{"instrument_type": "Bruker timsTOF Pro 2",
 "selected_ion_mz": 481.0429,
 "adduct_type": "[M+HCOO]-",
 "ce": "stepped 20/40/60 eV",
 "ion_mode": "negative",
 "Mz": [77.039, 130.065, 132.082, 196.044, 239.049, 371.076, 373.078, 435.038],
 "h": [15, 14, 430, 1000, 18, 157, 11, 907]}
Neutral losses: CH2O2 (formic acid from the adduct) to 435.038
Based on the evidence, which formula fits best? C19H21BrN2O3S
What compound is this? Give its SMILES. CC(Cc1cccc(Br)c1)NC(=O)N1CCS(=O)(=O)c2ccccc2C1
Name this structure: N-[1-(3-bromophenyl)propan-2-yl]-1,1-dioxo-2,3,4,5-tetrahydro-1lambda6,4-benzothiazepine-4-carboxamide
